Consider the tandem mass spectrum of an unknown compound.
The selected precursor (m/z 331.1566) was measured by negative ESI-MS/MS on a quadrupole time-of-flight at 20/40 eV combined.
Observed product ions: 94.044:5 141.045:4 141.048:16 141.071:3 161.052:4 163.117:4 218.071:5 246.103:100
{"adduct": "[M-H]-", "neutral_mass": "332.1649", "precursor_ion": "C17H20FN4O2-", "fragments": "218.071 C14H8N3-; 161.052 C9H6FN2-; 141.045 C9H5N2-", "formula": "C17H21FN4O2", "rdbe": "9", "groups": "amide, benzene ring, pyrazole, aryl fluoride", "smiles": "CCN(CC(=O)NC(C)C)C(=O)c1ccc(-n2cccn2)c(F)c1", "name": "2-{N-ethyl-1-[3-fluoro-4-(1H-pyrazol-1-yl)phenyl]formamido}-N-(propan-2-yl)acetamide"}
